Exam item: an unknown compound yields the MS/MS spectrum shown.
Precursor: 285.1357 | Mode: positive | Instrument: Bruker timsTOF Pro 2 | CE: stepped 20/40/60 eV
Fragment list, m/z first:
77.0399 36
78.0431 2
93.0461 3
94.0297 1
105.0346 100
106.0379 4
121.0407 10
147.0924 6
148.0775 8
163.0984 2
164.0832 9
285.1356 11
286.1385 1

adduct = [M+H]+
formula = C15H16N4O2
smiles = Cc1ncncc1C(=O)NCCNC(=O)c1ccccc1
